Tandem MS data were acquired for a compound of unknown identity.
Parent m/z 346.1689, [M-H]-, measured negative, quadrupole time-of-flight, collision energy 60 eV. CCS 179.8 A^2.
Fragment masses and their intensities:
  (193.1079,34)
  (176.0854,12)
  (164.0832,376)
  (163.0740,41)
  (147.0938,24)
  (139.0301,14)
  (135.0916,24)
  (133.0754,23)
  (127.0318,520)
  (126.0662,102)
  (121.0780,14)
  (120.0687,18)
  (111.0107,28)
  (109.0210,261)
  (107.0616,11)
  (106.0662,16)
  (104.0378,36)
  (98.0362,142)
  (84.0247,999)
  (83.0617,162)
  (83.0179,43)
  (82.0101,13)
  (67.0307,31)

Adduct [M-H]- -> M = 346.1689 + 1.0073 = 347.1762 Da
Elemental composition C17H22FN5O2 (+1.2 ppm, RDBE 9), picked from 39 formulas within 10 ppm.
How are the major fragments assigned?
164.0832 C8H10N3O-, loss of C9H11FN2O
127.0318 C5H4FN2O-, loss of C12H17N3O
126.0662 C5H8N3O-, loss of C12H13FN2O
109.0210 C5H2FN2-, loss of C12H19N3O2
98.0362 C3H4N3O-, loss of C14H17FN2O
84.0247 C4H3FN-, loss of C13H18N4O2
83.0179 C4H2FN-, loss of C13H19N4O2
Substructure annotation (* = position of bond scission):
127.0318 *N(*)C(=O)c1cc(F)c[nH]1
126.0662 *c1n[nH]c(=O)n1C(C)C
84.0247 *c1cc(F)c[nH]1
83.0179 *c1cc(F)c[nH]1
Formula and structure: C17H22FN5O2; CC(C)n1c(C2C(C3CC3)CCN2C(=O)c2cc(F)c[nH]2)n[nH]c1=O
